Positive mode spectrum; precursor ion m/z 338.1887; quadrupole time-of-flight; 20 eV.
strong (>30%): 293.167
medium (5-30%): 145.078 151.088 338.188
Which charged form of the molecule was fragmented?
[M+H]+
Top-ranked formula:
C17H24FN3O3
What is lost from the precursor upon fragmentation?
CH3NO (formamide (or NH3 + CO)) to 293.167
Which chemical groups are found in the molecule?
amide, tertiary amine, benzene ring, pyrrolidine
Annotation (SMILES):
Cc1cccc(C)c1OCCNC(=O)CN1CC(F)CC1C(N)=O
Which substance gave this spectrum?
(2S,4R)-1-({[2-(2,6-dimethylphenoxy)ethyl]carbamoyl}methyl)-4-fluoropyrrolidine-2-carboxamide
